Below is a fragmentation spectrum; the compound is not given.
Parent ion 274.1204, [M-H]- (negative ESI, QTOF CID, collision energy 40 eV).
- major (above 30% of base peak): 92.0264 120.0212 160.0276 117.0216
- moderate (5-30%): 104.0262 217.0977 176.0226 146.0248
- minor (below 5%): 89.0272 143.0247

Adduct [M-H]- -> M = 274.1204 + 1.0073 = 275.1277 Da
There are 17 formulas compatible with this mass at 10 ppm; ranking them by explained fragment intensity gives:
C14H17N3O3 +2.5 ppm, 100%
C9H18ClN7O +5.6 ppm, 100%
C8H18N7O2P +6.2 ppm, 98%
C10H21F3NO2P +5.4 ppm, 84%
Tied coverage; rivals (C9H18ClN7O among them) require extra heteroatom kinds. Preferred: C14H17N3O3, +2.5 ppm, RDBE 8.
Breaking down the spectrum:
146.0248 C8H4NO2-, loss of C6H12N2O
117.0216 C7H3NO-, loss of C7H13N2O2
92.0264 C4H2N3-, loss of C10H14O3
Which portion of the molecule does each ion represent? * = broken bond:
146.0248 *COc1ccc(C(=O)N*)cc1
117.0216 *NC(=O)c1ccc(*)cc1
Correct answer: Cc1nonc1NC(=O)c1ccc(OCC(C)C)cc1 with formula C14H17N3O3
